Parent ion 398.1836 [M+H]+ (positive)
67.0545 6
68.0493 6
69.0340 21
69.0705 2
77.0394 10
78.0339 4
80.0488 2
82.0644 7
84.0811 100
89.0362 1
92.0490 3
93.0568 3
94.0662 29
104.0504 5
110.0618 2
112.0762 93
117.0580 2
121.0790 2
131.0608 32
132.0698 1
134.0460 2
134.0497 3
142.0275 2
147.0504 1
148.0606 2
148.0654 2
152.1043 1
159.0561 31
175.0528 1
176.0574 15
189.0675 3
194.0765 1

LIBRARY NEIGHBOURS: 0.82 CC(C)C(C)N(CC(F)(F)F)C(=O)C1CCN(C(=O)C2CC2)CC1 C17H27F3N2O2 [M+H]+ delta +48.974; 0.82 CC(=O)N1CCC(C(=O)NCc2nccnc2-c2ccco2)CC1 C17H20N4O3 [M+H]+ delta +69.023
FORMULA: C20H23N5O4
FRAGMENTS: 112.0762 C6H10NO+; 104.0504 C7H6N+; 94.0662 C6H8N+; 84.0811 C5H10N+; 77.0394 C6H5+; 69.0340 C4H5O+; 68.0493 C4H6N+; 67.0545 C5H7+
DIAGNOSTIC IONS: 84.0811 = tetrahydropyridinium (piperidine type), 77.0394 = phenyl
SMILES: COC(=O)c1cn(-c2ccc(NC(=O)C3CCN(C(=O)C4CC4)CC3)cc2)nn1
INSTRUMENT: Bruker timsTOF Pro 2
COLLISION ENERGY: 60 eV
CCS: 209.4
